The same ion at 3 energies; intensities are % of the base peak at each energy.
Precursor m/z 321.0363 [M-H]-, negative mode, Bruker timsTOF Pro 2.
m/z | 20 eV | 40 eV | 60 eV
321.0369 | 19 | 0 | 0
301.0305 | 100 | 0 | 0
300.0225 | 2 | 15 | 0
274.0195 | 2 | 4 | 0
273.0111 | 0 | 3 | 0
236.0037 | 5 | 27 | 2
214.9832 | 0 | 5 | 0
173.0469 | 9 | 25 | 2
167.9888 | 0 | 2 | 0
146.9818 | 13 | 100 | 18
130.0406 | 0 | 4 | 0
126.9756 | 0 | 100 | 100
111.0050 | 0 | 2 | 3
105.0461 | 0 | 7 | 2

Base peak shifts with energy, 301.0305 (C14H7ClFN4O-) first, then 126.9756 (C6HClF-) at the top of the ramp.
Q: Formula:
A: C14H9ClF2N4O
Q: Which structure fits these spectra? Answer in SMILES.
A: Cc1ccn2c(NC(=O)c3cc(F)c(Cl)cc3F)nnc2c1
